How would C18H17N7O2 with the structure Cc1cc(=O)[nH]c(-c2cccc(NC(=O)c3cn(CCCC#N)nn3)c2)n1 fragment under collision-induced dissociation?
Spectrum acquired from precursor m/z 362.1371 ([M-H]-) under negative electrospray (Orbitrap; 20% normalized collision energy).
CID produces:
65.998 182
68.014 98
107.061 46
109.040 54 C5H5N2O-
133.040 188
151.051 77
171.056 53 C10H7N2O-
200.082 999 C11H10N3O-
224.082 194
226.061 753 C12H8N3O2-
252.077 61
267.088 43
290.104 41
307.119 392
334.130 317
362.137 685 C18H16N7O2-
